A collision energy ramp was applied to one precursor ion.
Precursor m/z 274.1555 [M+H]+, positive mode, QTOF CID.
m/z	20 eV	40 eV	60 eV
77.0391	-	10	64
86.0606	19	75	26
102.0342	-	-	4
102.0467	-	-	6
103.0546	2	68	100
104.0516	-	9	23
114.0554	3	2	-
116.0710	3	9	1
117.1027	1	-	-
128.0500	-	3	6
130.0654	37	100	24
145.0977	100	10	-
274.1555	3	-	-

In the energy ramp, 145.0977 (C6H13N2O2+) starts as the base peak and 103.0546 (C8H7+) ends as it.
Question: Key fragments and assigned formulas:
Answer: 145.0977 C6H13N2O2+, 130.0654 C9H8N+, 104.0516 C7H6N+, 103.0546 C8H7+, 86.0606 C4H8NO+, 77.0391 C6H5+
Question: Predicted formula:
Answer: C15H19N3O2
Question: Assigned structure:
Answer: CNC(=O)C1CN(C(C)c2cccc(C#N)c2)CCO1
